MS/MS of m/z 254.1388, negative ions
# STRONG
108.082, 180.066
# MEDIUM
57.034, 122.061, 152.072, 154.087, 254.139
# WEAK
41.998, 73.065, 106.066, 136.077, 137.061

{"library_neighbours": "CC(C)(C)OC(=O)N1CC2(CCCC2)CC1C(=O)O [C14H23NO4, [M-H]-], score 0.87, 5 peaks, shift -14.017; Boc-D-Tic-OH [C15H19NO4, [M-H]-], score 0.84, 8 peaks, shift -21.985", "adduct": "[M-H]-", "formula": "C13H21NO4", "fragments": "180.066 C9H10NO3-, 154.087 C8H12NO2-, 152.072 C8H10NO2-, 122.061 C7H8NO-, 108.082 C7H10N-, 57.034 C3H5O-", "diagnostic_ions": "41.998 = cyanate", "smiles": "CC(C)(C)OC(=O)N1CCC2(CC2)CC1C(=O)O", "instrument": "Orbitrap ID-X, MSn scans merged into one pseudo-MS2", "collision_energy": "NCE 20/30/40/60 merged"}
